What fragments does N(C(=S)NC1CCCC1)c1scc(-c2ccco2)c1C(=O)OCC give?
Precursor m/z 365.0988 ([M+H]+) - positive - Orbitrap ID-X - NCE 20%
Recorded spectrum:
+++ (> 30 %): 192.0113. ++ (5–30 %): 238.0533; 250.9943.
